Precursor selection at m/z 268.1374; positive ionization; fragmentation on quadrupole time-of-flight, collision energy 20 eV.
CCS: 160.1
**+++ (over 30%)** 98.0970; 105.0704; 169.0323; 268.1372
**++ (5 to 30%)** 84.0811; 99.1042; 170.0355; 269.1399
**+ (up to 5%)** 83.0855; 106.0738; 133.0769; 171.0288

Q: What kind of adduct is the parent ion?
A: [M+H]+
Q: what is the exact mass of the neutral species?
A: 267.1293
Q: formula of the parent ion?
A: C14H22NO2S+
Q: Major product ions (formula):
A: 169.0323 C8H9O2S+; 105.0704 C8H9+; 98.0970 C6H12N+
Q: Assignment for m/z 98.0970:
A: C6H12N+
Q: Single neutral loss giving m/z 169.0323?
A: C6H13N
Q: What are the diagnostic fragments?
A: 84.0811 = tetrahydropyridinium (piperidine type)
Q: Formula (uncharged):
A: C14H21NO2S
Q: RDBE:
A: 5
Q: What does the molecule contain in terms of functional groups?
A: sulfonamide; benzene ring; piperidine
Q: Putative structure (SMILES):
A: Cc1ccc(S(=O)(=O)N2CCCC(C)C2)cc1C
Q: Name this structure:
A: 1-(3,4-dimethylbenzenesulfonyl)-3-methylpiperidine
